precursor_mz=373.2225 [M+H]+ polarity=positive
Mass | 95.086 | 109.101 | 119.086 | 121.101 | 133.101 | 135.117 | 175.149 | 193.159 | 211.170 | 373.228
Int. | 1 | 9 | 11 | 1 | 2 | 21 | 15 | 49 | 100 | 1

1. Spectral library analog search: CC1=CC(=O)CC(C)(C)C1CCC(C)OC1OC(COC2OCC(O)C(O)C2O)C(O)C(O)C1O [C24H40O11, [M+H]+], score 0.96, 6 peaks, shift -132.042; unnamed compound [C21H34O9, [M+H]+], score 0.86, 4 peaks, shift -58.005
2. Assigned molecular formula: C19H32O7
3. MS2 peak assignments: 211.170 C13H23O2+; 193.159 C13H21O+; 175.149 C13H19+; 135.117 C10H15+; 119.086 C9H11+
4. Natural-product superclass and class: Terpenoids > Apocarotenoids > Apocarotenoids(ε-)
5. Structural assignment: CC1=CC(=O)CC(C)(C)C1CCC(C)OC1OC(CO)C(O)C(O)C1O
6. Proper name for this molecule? 3,5,5-Trimethyl-4-[3-(beta-D-glucopyranosyloxy)butyl]-2-cyclohexene-1-one
7. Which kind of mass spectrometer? Orbitrap ID-X
8. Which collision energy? NCE 15
